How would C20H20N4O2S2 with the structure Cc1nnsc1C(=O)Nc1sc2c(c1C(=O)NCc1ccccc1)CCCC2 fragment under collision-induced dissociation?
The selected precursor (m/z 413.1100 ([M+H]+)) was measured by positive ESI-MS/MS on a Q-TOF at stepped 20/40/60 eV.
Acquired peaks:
dominant, > 30 %	91.0549 [C7H7+], 250.0358, 313.1006 [C17H17N2O2S+], 278.0310, 306.0357 [C13H12N3O2S2+], 206.0278 [C10H8NO2S+], 108.0806 [C7H10N+], 216.0484 [C12H10NOS+]
intermediate, 5–30 %	217.0555, 252.0520, 190.0681, 188.0531 [C11H10NS+]
